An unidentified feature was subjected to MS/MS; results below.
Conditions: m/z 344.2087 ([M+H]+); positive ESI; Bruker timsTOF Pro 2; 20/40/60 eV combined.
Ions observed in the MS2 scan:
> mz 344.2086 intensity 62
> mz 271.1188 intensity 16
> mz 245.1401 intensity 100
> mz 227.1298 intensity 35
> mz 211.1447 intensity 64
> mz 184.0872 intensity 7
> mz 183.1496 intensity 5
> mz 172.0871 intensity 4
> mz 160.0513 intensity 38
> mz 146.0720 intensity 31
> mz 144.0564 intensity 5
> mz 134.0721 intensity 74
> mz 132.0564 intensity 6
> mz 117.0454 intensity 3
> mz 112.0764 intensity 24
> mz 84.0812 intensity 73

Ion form [M+H]+; neutral M computed as 344.2087 - 1.0073 = 343.2014.
There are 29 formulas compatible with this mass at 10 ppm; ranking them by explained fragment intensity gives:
C18H25N5O2 +1.7 ppm, 100%
C9H27FN9O2P +1.4 ppm, 81%
C16H30N3O3P -3.1 ppm, 81%
C13H26ClN9 +4.2 ppm, 77%
C10H27ClFN9O +0.9 ppm, 72%
Highest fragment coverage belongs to C18H25N5O2, which deviates by +1.7 ppm and has RDBE 9.
Observed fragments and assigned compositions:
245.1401 C13H17N4O+, loss of C5H9NO
211.1447 C11H19N2O2+, loss of C7H7N3
160.0513 C8H6N3O+, loss of C10H20N2O
134.0721 C7H8N3+, loss of C11H18N2O2
84.0812 C5H10N+, loss of C13H16N4O2; tetrahydropyridinium (piperidine type)
Putative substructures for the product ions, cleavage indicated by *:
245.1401 *N1CCCC(C(=O)Nc2cccc3[nH]cnc23)C1
211.1447 *C(=O)C1CCCN(C(=O)NCC(C)C)C1
160.0513 *C(=O)Nc1cccc2[nH]cnc12
134.0721 *Nc1cccc2[nH]cnc12
The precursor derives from N3-(1H-1,3-benzodiazol-4-yl)-N1-(2-methylpropyl)piperidine-1,3-dicarboxamide (C18H25N5O2), SMILES C(=O)(NCC(C)C)N1CCCC(C(=O)Nc2cccc3[nH]cnc23)C1.
